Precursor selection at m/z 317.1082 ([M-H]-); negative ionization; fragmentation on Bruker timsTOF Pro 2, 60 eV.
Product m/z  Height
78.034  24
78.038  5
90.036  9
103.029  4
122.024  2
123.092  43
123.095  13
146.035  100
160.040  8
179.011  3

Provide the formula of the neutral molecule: C15H18N4O2S
Predicted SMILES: O=C(CSc1nnc(-c2ccncc2)o1)NC1CCCCC1
Can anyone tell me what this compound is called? N-cyclohexyl-2-{[5-(pyridin-4-yl)-1,3,4-oxadiazol-2-yl]sulfanyl}acetamide
